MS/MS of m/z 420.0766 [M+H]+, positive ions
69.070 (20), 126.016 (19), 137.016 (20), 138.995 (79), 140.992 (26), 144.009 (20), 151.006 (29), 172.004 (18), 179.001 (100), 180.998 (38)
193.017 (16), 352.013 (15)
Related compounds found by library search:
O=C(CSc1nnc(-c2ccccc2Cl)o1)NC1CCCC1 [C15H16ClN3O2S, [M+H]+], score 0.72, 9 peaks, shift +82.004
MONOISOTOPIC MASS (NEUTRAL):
419.0682
Best-fit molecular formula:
C17H17ClF3N3O2S
Main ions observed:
179.001 C8H4ClN2O+, 151.006 C7H4ClN2+, 144.009 C3H5F3NS+
Known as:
2-{[5-(2-chlorophenyl)-1,3,4-oxadiazol-2-yl]sulfanyl}-N-(1-cyclopropylethyl)-N-(2,2,2-trifluoroethyl)acetamide
SMILES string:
c1cccc(Cl)c1-c1nnc(SCC(=O)N(CC(F)(F)F)C(C)C2CC2)o1
Instrument:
Bruker timsTOF Pro 2
Collision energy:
40 eV
CCS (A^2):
192.6
